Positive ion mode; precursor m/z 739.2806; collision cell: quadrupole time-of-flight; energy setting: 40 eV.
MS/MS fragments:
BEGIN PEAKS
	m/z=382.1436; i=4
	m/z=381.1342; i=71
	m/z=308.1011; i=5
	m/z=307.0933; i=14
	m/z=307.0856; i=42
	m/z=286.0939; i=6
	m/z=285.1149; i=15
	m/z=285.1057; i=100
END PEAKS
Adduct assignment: [2M+Na]+
Exact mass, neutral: 358.1463
Molecular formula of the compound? C18H22N4O2S
Annotated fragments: 285.1057 C16H17N2OS+
Connectivity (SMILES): CNC(=O)NC(=O)C(C)Sc1nc2c(n1-c1ccccc1)CCCC2
